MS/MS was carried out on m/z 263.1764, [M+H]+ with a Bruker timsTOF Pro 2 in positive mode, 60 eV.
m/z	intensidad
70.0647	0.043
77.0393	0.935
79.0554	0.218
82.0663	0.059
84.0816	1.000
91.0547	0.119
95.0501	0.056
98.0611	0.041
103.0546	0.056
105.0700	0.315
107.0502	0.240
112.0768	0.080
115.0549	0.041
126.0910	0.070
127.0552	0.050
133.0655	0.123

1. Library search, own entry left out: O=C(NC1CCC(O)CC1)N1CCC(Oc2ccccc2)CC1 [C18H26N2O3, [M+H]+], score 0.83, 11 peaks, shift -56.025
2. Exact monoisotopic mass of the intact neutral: 262.1681
3. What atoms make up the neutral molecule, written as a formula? C15H22N2O2
4. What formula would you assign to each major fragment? 105.0700 C8H9+, 84.0816 C5H10N+, 77.0393 C6H5+
5. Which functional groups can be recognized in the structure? amide; primary amine; benzene ring; piperidine
6. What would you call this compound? 3-amino-1-(4-phenoxypiperidin-1-yl)butan-1-one
7. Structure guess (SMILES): CC(N)CC(=O)N1CCC(Oc2ccccc2)CC1
